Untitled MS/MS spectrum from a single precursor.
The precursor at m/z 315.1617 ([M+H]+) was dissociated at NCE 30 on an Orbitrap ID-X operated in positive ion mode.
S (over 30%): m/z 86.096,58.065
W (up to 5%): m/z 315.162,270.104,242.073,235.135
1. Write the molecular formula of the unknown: C19H23ClN2
2. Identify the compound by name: clomipramine
3. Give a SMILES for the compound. c1cc(Cl)cc2c1CCc1ccccc1N2CCCN(C)C
